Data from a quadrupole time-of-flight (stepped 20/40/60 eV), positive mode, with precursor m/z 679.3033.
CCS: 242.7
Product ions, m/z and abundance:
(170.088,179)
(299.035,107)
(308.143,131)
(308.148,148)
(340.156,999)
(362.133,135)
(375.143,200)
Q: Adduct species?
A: [2M+H]+
Q: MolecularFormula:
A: C20H21NO4
Q: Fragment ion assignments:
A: 340.156 C20H22NO4+
Q: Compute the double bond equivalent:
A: 11
Q: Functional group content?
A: carboxylic acid, amide, benzene ring, pyrrolidine
Q: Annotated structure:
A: O=C(O)C1CCN(C(=O)CCOc2ccccc2-c2ccccc2)C1
Q: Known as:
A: 1-(3-{[1,1'-biphenyl]-2-yloxy}propanoyl)pyrrolidine-3-carboxylic acid
